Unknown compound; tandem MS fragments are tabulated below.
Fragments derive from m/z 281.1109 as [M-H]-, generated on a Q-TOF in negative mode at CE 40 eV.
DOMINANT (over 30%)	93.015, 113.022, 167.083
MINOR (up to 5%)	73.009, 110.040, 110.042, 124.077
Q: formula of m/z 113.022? C6H3F2-
Formula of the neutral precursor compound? C14H16F2N2O2
Structure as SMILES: NC(=O)C1(NC(=O)c2cc(F)ccc2F)CCCCC1
